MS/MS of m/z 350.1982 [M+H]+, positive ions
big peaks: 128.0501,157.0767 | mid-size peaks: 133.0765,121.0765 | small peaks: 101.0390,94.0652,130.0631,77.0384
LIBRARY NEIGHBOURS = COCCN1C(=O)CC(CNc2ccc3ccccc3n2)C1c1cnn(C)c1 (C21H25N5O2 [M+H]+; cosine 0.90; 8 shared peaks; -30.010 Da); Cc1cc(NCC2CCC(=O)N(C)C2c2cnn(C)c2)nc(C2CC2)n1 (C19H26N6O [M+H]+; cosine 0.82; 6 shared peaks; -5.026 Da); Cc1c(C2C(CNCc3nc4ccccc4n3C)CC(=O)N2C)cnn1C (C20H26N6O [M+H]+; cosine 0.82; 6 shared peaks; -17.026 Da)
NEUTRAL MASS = 349.1903
FORMULA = C20H23N5O
FRAGMENTS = 157.0767 C10H9N2+; 133.0765 C8H9N2+; 128.0501 C9H6N+; 121.0765 C7H9N2+
DIAGNOSTIC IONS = 77.0384 = phenyl
SMILES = n1(C)cc(C2C(CNc3ccc4ccccc4n3)CCC(=O)N2C)cn1
INSTRUMENT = Bruker timsTOF Pro 2
COLLISION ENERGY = 60 eV
CCS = 183.3
